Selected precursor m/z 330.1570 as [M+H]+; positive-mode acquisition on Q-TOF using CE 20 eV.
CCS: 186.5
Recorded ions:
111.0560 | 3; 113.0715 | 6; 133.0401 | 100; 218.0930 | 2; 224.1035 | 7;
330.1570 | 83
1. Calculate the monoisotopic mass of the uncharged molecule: 329.1488
2. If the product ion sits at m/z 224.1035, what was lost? C6H6N2
3. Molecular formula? C16H19N5O3
4. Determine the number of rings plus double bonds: 10
5. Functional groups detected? amide, alcohol, nitrile, pyrrolidine, pyrazole
6. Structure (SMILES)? c1(C#N)ccc(C(=O)N2CC(O)C(Oc3cnn(CC)c3)C2)n1C
